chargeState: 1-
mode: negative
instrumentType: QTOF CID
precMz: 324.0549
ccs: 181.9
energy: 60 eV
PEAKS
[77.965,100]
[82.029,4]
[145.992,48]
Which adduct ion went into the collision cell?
[M-H]-
Formulas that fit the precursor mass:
C11H17Cl2F4NO (-0.5 ppm), C14H15NO6S (+0.5 ppm), C23H7N3 (-5.6 ppm), C14H12FNO7 (+7.4 ppm), C11H19NO6S2 (-9.9 ppm); 80 CHNOPSFCl formulas within 10 ppm
Chemical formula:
C14H15NO6S
How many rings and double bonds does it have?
8
List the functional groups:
carboxylic acid; methoxy; sulfonamide; benzene ring; furan
Structure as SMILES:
COc1ccc(C(CC(=O)O)NS(=O)(=O)c2ccoc2)cc1
